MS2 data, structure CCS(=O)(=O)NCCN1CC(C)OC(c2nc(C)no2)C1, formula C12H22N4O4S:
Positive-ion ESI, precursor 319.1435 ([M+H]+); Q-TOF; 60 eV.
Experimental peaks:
[70.0659,17] [C4H8N+]
[82.0658,10] [C5H8N+]
[83.0247,17] [C3H3N2O+]
[84.0814,17] [C5H10N+]
[98.0969,14] [C6H12N+]
[112.0762,100] [C6H10NO+]
[126.0917,8] [C7H12NO+]
[136.0428,20] [C4H10NO2S+]
